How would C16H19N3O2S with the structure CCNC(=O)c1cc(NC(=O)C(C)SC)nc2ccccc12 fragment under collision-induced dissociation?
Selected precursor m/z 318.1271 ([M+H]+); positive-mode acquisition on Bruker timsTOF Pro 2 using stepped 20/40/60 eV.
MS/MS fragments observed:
peak_mz,INTENSITY
75.027,0.07
116.050,0.02
128.050,0.17
143.062,0.04
144.071,0.04
145.077,0.06
161.072,0.03
169.077,0.03
171.056,0.03
173.072,0.03
188.083,0.04
197.072,0.02
199.087,0.03
216.114,0.85
242.130,0.20
270.125,0.07
318.128,1.00
Collision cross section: 179.3
